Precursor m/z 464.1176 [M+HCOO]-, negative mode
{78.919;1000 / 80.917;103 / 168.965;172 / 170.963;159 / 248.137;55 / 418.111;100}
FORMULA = C20H26BrN3O2
DIAGNOSTIC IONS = 78.919 = bromide
NAME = (2S,3S)-N-[1-(4-bromophenyl)propan-2-yl]-2-[1-(propan-2-yl)-1H-pyrazol-4-yl]oxolane-3-carboxamide
SMILES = CC(Cc1ccc(Br)cc1)NC(=O)C1CCOC1c1cnn(C(C)C)c1
INSTRUMENT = Bruker timsTOF Pro 2
COLLISION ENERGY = 40 eV
CCS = 200.0
